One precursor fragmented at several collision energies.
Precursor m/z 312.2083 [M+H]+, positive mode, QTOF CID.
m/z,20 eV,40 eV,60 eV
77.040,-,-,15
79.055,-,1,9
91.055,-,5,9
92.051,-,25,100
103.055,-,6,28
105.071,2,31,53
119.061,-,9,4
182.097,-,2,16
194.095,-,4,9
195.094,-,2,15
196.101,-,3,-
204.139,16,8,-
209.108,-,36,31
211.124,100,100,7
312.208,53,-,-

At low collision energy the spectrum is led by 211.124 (C14H15N2+); at high energy, 92.051 (C6H6N+) takes over.
Q: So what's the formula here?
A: C19H25N3O
Q: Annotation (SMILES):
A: Cc1ccnc(NCc2ccccc2CN2CCCC2CO)c1
